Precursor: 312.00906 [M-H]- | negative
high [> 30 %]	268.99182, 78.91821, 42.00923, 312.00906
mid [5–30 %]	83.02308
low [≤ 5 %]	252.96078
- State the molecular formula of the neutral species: C10H12BrN5O2
- What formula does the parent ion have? C10H11BrN5O2-
- Product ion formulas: 83.02308 CHN5-, 78.91821 Br-
- Diagnostic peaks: 78.91821 = bromide
- In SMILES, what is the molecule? N(Cc1cc(Br)c(OC)c(OC)c1)c1nn[nH]n1
- Instrument: Orbitrap ID-X
- Which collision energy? 30% (normalized)
